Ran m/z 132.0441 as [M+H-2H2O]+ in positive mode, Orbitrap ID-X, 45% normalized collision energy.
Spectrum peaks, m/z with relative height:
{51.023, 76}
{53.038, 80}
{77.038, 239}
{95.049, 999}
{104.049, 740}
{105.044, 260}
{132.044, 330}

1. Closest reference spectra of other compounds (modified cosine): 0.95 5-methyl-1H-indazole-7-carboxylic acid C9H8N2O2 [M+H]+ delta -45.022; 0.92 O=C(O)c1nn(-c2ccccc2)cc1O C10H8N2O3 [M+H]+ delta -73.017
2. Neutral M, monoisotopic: 167.0582
3. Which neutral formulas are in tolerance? C6H11F2NS (-0.4 ppm), C8H9NO3 (-1.7 ppm)
4. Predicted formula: C8H9NO3
5. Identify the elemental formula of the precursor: C8H6NO+
6. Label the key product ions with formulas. 104.049 C7H6N+
7. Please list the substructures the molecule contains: carboxylic acid
8. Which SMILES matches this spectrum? Cc1onc(C2CC2)c1C(=O)O
